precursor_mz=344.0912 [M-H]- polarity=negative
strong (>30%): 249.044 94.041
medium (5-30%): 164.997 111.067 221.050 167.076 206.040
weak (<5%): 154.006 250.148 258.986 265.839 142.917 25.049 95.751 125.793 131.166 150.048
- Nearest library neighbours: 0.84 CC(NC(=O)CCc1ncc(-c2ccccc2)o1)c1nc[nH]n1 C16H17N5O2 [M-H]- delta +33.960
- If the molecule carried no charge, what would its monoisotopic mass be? 345.0993
- Possible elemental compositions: C16H16ClN5O2 (-2.2 ppm), C19H14F3NO2 (+2.4 ppm), C15H21FNO3PS (+6.1 ppm), C11H16ClN7O4 (+9.4 ppm); 78 CHNOPSFCl formulas within 10 ppm
- Molecular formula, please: C16H16ClN5O2
- Parent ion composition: C16H15ClN5O2-
- Elucidated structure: CC(NC(=O)CCc1ncc(-c2ccc(Cl)cc2)o1)c1nc[nH]n1
- MS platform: Bruker timsTOF Pro 2
- Energy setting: 40 eV
- CCS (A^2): 189.4
